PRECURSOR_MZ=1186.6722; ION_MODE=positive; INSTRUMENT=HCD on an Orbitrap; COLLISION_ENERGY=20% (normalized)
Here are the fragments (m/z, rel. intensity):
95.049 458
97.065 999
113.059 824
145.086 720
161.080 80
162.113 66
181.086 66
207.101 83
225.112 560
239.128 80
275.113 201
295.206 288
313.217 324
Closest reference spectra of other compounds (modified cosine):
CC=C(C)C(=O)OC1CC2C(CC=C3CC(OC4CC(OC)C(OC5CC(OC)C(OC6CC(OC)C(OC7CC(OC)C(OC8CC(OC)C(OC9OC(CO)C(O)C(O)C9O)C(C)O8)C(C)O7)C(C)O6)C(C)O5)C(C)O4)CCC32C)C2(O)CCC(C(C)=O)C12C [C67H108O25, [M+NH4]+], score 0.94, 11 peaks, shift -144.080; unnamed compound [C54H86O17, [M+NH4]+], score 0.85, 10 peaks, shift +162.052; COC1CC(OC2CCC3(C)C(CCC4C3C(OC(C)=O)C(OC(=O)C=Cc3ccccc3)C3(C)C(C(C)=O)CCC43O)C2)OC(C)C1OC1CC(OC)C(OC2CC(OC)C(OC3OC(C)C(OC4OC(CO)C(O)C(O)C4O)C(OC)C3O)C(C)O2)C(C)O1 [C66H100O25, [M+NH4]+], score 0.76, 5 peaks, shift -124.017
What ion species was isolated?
[M+NH4]+
Assigned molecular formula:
C60H96O22
Which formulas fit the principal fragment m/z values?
113.059 C6H9O2+; 97.065 C6H9O+; 95.049 C6H7O+
Anyone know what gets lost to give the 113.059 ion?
C54H91NO20
Class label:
Lipids and lipid-like molecules > Steroids and steroid derivatives
Predicted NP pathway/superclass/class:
Terpenoids; Steroids
Best-matching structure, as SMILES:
CC=C(C)C(=O)OC1CC2C(CC=C3CC(OC4CC(OC)C(OC5CC(OC)C(OC6CC(OC)C(OC7CC(OC)C(OC8OC(CO)C(O)C(O)C8O)C(C)O7)C(C)O6)C(C)O5)C(C)O4)CCC32C)C2(O)CCC(C(C)=O)C12C
Best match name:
Hoodigoside I
Known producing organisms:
Hoodia gordonii
